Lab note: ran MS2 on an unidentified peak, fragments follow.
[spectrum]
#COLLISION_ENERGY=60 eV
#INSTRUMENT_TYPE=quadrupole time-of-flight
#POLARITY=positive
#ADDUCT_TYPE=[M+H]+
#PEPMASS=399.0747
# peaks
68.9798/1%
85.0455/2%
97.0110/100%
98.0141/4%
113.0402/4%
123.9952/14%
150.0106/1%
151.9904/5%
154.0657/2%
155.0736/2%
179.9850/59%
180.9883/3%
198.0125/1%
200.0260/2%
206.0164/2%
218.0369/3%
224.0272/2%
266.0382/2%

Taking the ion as [M+H]+, the neutral mass is 399.0747 - 1.0073 = 398.0674 Da.
Taking C18H17ClF2N2O2S from the 234 candidates at 10 ppm (+1.7 ppm error, RDBE 10).
Annotated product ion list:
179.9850 C8H3ClNO2+, loss of C10H15F2NS
123.9952 C6H3ClN+, loss of C12H15F2NO2S
113.0402 C6H6FO+, loss of C12H12ClFN2OS
97.0110 C5H5S+, loss of C13H13ClF2N2O2
Suggested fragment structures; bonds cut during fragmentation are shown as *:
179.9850 *C(=O)Nc1ccc(Cl)c(C(*)=O)c1
123.9952 *Nc1ccc(Cl)c(*)c1
97.0110 *Cc1cccs1
Spectrum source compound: CC(F)(F)C1(C(=O)Nc2ccc(Cl)c(C(=O)NCc3cccs3)c2)CC1, C18H17ClF2N2O2S.
